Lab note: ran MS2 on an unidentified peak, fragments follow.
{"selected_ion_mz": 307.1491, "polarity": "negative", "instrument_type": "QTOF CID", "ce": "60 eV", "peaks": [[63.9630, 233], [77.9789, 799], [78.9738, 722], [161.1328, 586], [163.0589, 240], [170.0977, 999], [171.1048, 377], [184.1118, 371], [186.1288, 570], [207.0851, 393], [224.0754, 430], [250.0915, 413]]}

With [M-H]- as the ion type, we get M = 307.1491 + 1.0073 = 308.1564.
The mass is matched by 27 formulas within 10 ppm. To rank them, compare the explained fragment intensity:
C16H24N2O2S +1.7 ppm, 100%
C9H21FN8OS +6.7 ppm, 71%
C14H18F2N6 +0.9 ppm, 67%
C11H19F3N6O -2.8 ppm, 54%
For C16H24N2O2S, m/z 78.9738 corresponds to HNO2S-; C9H21FN8OS offers no such fragment.
The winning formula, C16H24N2O2S, shows a +1.7 ppm deviation and RDBE 6.
Sub-formulas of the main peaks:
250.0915 C13H16NO2S-, loss of C3H7N
224.0754 C11H14NO2S-, loss of C5H9N
207.0851 C12H15OS-, loss of C4H8N2O
163.0589 C10H11S-, loss of C6H12N2O2
161.1328 C12H17-, loss of C4H6N2O2S
78.9738 HNO2S-, loss of C16H22N
63.9630 O2S-, loss of C16H23N2
These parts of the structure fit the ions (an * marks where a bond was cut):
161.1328 *c1c(C)cc(C(C)(C)C)cc1C
78.9738 *NS(*)(=O)=O
Solution: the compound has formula C16H24N2O2S and SMILES Cc1cc(C(C)(C)C)cc(C)c1S(=O)(=O)NC(C)CC#N.
